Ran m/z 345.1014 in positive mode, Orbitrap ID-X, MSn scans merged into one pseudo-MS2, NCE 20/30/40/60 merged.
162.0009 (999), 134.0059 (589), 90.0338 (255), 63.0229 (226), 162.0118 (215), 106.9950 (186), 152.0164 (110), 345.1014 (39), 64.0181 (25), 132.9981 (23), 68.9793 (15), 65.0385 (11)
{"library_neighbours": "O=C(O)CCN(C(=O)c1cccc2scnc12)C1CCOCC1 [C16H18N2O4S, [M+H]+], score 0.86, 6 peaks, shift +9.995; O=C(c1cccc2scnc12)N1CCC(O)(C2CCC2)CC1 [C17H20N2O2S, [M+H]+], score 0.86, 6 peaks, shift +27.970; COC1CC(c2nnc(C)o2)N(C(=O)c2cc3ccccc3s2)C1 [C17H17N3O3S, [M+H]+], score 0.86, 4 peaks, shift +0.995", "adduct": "[M+H]+", "formula": "C16H16N4O3S", "fragments": "162.0009 C8H4NOS+, 134.0059 C7H4NS+, 90.0338 C6H4N+, 63.0229 C5H3+", "smiles": "CN1C(=O)NC2(CCN(C(=O)c3ccc4ncsc4c3)CC2)C1=O"}
